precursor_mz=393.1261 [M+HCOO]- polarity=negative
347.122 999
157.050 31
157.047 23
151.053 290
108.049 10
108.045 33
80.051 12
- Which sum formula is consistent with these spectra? C18H18F2N2O3
- What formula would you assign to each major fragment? 347.122 C18H17F2N2O3-, 108.045 C6H6NO-
- Enter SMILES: Cn1ccc(C(=O)NC2CCCc3cc(OC(F)F)ccc32)cc1=O
- Which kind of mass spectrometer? Bruker timsTOF Pro 2
- CE: stepped 20/40/60 eV
- Collision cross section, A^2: 191.6
